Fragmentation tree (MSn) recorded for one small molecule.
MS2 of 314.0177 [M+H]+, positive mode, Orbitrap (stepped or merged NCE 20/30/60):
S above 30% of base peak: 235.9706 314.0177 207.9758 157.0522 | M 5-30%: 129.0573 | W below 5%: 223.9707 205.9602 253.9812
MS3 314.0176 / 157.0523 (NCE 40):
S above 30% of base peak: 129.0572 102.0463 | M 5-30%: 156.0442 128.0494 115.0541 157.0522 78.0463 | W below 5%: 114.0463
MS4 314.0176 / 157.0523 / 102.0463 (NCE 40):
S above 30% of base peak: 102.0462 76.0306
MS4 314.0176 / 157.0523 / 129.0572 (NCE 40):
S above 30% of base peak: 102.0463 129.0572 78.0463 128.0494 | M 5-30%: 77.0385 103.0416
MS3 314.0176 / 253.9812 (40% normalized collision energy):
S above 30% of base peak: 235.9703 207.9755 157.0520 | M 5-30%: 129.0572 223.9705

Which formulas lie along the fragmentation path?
C16H13BrNO+, minus C6H6Br gives C10H7NO+, minus C2HNO gives C8H6+
C16H13BrNO+, minus C6H6Br gives C10H7NO+, minus CO gives C9H7N+
{"formula": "C16H12BrNO", "smiles": "O=c1[nH]c2ccc(Br)cc2cc1Cc1ccccc1"}
